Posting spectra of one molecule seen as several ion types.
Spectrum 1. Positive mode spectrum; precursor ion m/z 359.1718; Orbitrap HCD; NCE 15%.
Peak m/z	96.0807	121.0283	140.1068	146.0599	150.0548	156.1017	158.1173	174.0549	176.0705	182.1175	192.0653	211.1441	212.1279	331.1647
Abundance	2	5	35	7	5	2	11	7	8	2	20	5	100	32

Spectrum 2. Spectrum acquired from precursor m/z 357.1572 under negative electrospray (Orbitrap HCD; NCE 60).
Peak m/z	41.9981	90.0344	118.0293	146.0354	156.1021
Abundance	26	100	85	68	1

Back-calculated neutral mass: 358.1645 from 359.1718 as [M+H]+; 358.1645 from 357.1572 as [M-H]-.
FORMULA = C18H22N4O4
FRAGMENTS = from the [M-H]- precursor, 146.0354 C7H4N3O-, 118.0293 C7H4NO-, 90.0344 C6H4N-, 41.9981 CNO-
SMILES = O=C(O)CCC1CCCN(C(=O)CCn2nnc3ccccc3c2=O)C1
